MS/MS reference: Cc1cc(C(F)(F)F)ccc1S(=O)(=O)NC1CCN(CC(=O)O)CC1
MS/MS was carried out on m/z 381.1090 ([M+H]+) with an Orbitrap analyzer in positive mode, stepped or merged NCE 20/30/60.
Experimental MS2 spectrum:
| m/z | rel. int. |
|---|---|
| 44.049 | 7 |
| 55.054 | 24 |
| 60.044 | 9 |
| 68.049 | 7 |
| 83.073 | 7 |
| 88.039 | 40 |
| 96.080 | 23 |
| 111.091 | 5 |
| 114.054 | 6 |
| 114.091 | 9 |
| 142.086 | 100 |
| 381.109 | 24 |
